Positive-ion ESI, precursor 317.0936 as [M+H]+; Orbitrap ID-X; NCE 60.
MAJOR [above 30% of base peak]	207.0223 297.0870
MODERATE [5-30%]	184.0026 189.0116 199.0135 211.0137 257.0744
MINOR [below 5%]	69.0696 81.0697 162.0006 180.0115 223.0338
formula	C14H15F3N2OS
smiles	OCC1CCN(c2nc3c(C(F)(F)F)cccc3s2)CC1
